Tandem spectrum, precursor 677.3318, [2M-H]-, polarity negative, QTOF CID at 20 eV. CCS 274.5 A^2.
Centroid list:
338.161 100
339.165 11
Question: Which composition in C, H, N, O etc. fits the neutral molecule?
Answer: C18H21N5O2
